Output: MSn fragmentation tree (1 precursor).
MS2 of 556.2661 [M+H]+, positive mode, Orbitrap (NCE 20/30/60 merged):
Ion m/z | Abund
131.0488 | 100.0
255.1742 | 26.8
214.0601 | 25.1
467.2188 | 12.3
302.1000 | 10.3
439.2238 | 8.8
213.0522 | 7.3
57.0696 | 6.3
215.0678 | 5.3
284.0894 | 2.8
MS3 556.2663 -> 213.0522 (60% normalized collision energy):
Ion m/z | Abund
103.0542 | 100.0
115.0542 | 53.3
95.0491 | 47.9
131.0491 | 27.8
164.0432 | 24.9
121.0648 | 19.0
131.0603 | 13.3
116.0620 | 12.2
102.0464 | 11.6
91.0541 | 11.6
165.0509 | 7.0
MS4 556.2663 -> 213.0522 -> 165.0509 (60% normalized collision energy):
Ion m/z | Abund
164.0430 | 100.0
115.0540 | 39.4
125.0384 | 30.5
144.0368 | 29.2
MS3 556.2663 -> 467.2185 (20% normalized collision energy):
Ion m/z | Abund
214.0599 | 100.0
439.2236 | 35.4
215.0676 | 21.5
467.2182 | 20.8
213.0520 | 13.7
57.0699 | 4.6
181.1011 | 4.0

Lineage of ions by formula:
C32H37F3NO4+ -(C21H29NO3)-> C11H8F3O+ -(CHFO)-> C10H7F2+
Q: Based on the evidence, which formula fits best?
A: C32H36F3NO4
Q: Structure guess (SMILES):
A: c1cc(C(C)(C)C)ccc1-c1c(C)cc(OC(CCC(F)(F)F)c2ccc(C(=O)NCCC(=O)O)cc2)cc1C
Q: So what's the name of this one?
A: Adomeglivant
